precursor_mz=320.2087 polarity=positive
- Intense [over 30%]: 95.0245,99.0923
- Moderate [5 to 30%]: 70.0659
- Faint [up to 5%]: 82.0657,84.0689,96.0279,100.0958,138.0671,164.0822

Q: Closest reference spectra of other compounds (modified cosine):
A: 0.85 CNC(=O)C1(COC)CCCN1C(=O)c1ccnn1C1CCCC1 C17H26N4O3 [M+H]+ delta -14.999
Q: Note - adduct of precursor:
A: [M+H]+
Q: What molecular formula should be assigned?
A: C16H25N5O2
Q: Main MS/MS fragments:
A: 164.0822 C8H10N3O+, 99.0923 C5H11N2+, 95.0245 C4H3N2O+, 84.0689 C4H8N2+, 70.0659 C4H8N+
Q: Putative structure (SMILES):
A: O=C(CN1CCN(C(=O)c2cn[nH]c2)CC1)NC1CCCCC1
Q: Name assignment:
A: N-cyclohexyl-2-[4-(1H-pyrazole-4-carbonyl)piperazin-1-yl]acetamide
Q: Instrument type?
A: Bruker timsTOF Pro 2
Q: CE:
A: 60 eV
Q: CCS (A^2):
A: 189.7
